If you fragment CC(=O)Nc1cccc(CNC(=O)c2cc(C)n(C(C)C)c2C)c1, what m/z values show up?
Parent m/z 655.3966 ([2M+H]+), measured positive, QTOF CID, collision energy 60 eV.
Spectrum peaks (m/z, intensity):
96.0813 184 [C6H10N+]; 122.0607 34 [C7H8NO+]; 138.1283 999 [C9H16N+]; 148.0752 27 [C9H10NO+]; 164.1074 233 [C10H14NO+]
Collision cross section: 259.1
